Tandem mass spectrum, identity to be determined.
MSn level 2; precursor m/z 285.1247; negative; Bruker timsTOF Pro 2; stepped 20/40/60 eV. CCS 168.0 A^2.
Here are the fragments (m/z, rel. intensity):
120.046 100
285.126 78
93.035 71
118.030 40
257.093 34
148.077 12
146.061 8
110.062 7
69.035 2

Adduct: [M-H]-
Neutral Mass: 286.1317
Precursor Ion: C16H17N2O3-
Fragments: 257.093 C14H13N2O3-; 148.077 C9H10NO-; 120.046 C7H6NO-; 118.030 C7H4NO-; 93.035 C6H5O-
Formula: C16H18N2O3
Groups: amide; benzene ring
Smiles: Cc1noc(C)c1CC(=O)NC1CCOc2ccccc21
